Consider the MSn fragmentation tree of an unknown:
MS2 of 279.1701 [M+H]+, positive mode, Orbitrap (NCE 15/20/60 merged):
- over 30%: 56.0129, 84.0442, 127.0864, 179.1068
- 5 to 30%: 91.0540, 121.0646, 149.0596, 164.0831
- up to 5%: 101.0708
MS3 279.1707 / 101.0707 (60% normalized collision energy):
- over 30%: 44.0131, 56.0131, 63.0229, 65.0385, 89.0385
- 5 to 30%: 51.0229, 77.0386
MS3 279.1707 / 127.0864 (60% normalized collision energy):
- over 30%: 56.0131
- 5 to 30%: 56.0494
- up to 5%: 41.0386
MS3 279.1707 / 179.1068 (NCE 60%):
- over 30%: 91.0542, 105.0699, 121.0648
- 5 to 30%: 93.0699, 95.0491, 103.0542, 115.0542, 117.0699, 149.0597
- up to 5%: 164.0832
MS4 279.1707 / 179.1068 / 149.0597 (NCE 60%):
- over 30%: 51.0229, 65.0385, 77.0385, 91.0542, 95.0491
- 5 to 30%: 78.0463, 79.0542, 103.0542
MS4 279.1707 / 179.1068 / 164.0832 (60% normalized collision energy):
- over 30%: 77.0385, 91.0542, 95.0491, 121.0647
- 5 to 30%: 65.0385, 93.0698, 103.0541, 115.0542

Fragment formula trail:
C15H23N2O3+, minus C11H14O2 gives C4H9N2O+
C15H23N2O3+, minus C9H12O2 gives C6H11N2O+
C15H23N2O3+, minus C4H8N2O gives C11H15O2+, minus C2H6 gives C9H9O2+
C15H23N2O3+, minus C4H8N2O gives C11H15O2+, minus CH3 gives C10H12O2+
Which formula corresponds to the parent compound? C15H22N2O3. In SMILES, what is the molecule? c1(C(C)NC(=O)N2CCC2)cc(OC)c(OC)cc1C.
